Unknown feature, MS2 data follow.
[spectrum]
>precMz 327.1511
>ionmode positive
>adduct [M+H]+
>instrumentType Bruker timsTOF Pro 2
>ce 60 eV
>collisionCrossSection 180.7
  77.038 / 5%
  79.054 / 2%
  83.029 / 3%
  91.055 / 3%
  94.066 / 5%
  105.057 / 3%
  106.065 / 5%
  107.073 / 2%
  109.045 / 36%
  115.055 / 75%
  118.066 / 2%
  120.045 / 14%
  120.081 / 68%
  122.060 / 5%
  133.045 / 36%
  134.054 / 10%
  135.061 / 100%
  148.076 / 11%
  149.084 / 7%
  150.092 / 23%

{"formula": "C19H19FN2O2", "smiles": "CN1CCOc2ccc(C(=O)NC3CCc4cc(F)ccc43)cc21"}
